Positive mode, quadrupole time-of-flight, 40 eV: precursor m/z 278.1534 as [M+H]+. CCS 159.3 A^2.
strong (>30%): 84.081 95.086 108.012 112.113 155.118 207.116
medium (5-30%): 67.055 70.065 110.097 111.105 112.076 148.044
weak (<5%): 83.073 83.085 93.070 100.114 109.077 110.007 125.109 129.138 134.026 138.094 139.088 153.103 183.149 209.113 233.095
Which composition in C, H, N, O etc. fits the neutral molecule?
C11H23N3O3S
Top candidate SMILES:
CCNC(=O)N1CCCCC1CCNS(C)(=O)=O
What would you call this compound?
N-ethyl-2-(2-methanesulfonamidoethyl)piperidine-1-carboxamide
